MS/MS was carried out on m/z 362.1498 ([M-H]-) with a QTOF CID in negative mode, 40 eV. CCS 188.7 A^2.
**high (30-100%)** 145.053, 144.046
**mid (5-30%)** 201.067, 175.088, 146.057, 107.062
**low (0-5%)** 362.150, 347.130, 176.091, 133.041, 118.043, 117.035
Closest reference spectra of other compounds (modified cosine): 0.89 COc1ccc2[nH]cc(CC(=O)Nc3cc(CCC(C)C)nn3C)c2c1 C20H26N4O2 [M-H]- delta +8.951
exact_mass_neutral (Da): 363.1583
Possible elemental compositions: C21H21N3O3 (-3.3 ppm), C16H21N5O5 (+7.7 ppm), C19H26NO4P (-7.9 ppm); 68 CHNOPSFCl formulas within 10 ppm
Candidate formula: C21H21N3O3
Fragment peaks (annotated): 201.067 C11H9N2O2-, 175.088 C10H11N2O-, 145.053 C9H7NO-, 144.046 C9H6NO-, 107.062 C6H7N2-
Equivalents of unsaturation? 13
Structure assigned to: N-{3-[2-(5-methoxy-1H-indol-3-yl)acetamido]phenyl}cyclopropanecarboxamide
Inferred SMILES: COc1ccc2[nH]cc(CC(=O)Nc3cccc(NC(=O)C4CC4)c3)c2c1
